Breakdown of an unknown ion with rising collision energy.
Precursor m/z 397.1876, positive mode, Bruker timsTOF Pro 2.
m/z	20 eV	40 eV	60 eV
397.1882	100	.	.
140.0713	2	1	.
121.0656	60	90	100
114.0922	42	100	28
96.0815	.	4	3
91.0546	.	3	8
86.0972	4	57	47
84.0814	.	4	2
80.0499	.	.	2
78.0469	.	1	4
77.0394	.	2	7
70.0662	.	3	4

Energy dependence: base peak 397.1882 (C21H25N4O4+) at low CE -> 121.0656 (C8H9O+) at high CE.
{"adduct": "[M+H]+", "fragments": "121.0656 C8H9O+; 114.0922 C6H12NO+; 86.0972 C5H12N+", "formula": "C21H24N4O4", "name": "rac-(2R,6R)-2-(3-{6-[(4-methoxyphenyl)methoxy]pyridin-3-yl}-1,2,4-oxadiazol-5-yl)-4,6-dimethylmorpholine", "smiles": "COc1ccc(COc2ccc(-c3noc(C4CN(C)CC(C)O4)n3)cn2)cc1"}
